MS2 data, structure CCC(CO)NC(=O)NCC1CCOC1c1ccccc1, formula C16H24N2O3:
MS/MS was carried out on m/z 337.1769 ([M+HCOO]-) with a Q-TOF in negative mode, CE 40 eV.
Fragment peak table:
INTENSE (above 30% of base peak): [114.055 [C5H8NO2-] 271.146 120.054 202.086 [C12H12NO2-]]
FAINT (below 5%): [208.019]
Collision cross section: 183.0
